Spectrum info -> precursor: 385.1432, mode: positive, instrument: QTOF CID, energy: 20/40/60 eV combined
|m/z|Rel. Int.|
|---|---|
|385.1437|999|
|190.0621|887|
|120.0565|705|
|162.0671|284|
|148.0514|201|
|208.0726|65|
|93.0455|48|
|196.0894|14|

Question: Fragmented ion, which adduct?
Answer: [M+H]+
Question: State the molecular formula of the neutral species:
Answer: C20H21ClN4O2
Question: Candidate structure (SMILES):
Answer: Cc1oc(-c2cnn(C)c2)nc1C(=O)N1CCC(c2ccc(Cl)cc2)CC1
Question: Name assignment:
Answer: 4-(4-chlorophenyl)-1-[5-methyl-2-(1-methyl-1H-pyrazol-4-yl)-1,3-oxazole-4-carbonyl]piperidine
